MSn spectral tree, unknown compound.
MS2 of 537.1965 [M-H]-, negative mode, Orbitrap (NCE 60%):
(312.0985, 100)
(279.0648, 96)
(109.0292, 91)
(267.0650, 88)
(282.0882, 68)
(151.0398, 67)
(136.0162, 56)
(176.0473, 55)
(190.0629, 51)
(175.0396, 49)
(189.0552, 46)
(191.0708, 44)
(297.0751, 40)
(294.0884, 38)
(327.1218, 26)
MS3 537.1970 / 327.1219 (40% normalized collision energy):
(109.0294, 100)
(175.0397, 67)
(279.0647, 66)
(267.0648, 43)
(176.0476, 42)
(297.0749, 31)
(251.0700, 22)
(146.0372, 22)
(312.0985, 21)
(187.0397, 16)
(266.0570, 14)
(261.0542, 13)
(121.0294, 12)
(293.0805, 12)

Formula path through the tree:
C26H33O12-, minus C7H14O7 gives C19H19O5-
Question: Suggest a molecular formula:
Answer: C26H34O12
Question: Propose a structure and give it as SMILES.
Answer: COc1cc(C(O)C2COC(c3ccc(OC4OC(CO)C(O)C(O)C4O)c(OC)c3)C2CO)ccc1O
Question: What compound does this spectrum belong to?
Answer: challenge-125
